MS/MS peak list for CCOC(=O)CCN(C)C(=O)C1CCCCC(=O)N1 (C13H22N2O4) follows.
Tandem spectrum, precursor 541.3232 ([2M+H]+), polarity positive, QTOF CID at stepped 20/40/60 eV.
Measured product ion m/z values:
DOMINANT at m/z 271.165 [C13H23N2O4+].
INTERMEDIATE at m/z 112.076 [C6H10NO+], 132.102 [C6H14NO2+], 225.124 [C11H17N2O3+].
MINOR at m/z 183.112 [C9H15N2O2+], 194.080 [C10H12NO3+].
